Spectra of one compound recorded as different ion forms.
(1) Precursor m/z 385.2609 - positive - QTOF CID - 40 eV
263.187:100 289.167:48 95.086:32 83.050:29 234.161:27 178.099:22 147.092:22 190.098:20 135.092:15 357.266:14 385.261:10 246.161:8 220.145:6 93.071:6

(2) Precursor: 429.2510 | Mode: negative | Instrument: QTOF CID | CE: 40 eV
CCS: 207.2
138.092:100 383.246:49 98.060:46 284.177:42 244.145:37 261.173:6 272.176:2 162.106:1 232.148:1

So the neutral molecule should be 384.2536 from 385.2609 as [M+H]+; 384.2528 from 429.2510 as [M+HCOO]-.
1. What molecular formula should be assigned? C22H32N4O2
2. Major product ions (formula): from the [M+H]+ precursor, 289.167 C15H21N4O2+, 263.187 C14H23N4O+, 234.161 C13H20N3O+, 95.086 C7H11+, 83.050 C5H7O+
3. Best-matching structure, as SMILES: Cn1cncc1C1CN(C(=O)C(C2CC2)C2CC2)CC1CNC(=O)C1(C)CC1
